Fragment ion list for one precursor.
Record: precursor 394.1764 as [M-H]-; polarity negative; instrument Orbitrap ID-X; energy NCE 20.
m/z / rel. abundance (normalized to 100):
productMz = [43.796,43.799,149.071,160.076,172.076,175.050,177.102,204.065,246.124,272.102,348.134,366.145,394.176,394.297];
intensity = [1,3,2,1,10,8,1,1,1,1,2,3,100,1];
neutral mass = 395.1845
precursor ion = C22H24N3O4-
formula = C22H25N3O4
rdbe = 12
groups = amide; benzene ring; pyrrolidine
smiles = CCOc1ccccc1C(=O)N1CCCC1C(=O)Nc1cccc(C(=O)NC)c1
